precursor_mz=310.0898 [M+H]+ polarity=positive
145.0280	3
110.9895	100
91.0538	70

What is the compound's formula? C18H15NO2S
Number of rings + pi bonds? 12
Does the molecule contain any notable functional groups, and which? amide; benzene ring; thiophene
Which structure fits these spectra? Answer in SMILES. O=C(Nc1ccccc1OCc1ccccc1)c1cccs1
Identified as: N-[2-(benzyloxy)phenyl]-2-thiophenecarboxamide
MS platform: Orbitrap ID-X
Collision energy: NCE 30%
